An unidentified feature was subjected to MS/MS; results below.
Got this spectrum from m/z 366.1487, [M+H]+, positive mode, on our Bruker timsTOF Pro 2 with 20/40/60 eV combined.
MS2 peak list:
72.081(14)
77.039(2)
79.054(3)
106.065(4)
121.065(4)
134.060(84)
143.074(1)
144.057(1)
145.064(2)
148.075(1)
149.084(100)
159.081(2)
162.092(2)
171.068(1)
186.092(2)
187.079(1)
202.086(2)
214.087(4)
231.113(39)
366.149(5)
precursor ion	C17H24N3O4S+
formula	C17H23N3O4S
rdbe	8
groups	methoxy, tertiary amine, sulfonamide, benzene ring, pyrrolidine
smiles	COc1ccc(C(CNS(=O)(=O)Cc2ccon2)N2CCCC2)cc1
